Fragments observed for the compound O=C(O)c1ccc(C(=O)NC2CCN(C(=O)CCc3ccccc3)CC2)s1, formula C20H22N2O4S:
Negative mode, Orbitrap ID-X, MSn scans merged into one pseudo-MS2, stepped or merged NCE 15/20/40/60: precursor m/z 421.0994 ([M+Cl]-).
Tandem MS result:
49.0079	8
56.9800	25
82.9959	47	C4H3S-
125.0720	13	C6H9N2O-
126.0014	8	C5H4NOS-
131.0501	2	C9H7O-
209.0752	9	C10H13N2OS-
257.1293	6	C15H17N2O2-
341.1328	100	C19H21N2O2S-
385.1230	13	C20H21N2O4S-
